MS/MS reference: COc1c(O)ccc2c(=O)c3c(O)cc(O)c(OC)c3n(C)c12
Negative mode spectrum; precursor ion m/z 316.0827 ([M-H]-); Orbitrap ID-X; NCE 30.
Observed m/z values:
mz: 316.0808 301.0575 286.0343 271.0114 146.0456 128.0350 125.0968 102.0558
rel. int.: 3 100 92 3 2 9 6 2
